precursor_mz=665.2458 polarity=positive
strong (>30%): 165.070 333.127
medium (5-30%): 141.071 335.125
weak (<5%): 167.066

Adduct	[2M+H]+
Formula	C17H20N2O3S
Fragments	333.127 C17H21N2O3S+; 141.071 C11H9+
Smiles	CS(=O)(=O)NC1CCN(C(=O)Cc2cccc3ccccc23)C1
Instrument	Bruker timsTOF Pro 2
Collision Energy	20/40/60 eV combined
Ccs	241.0
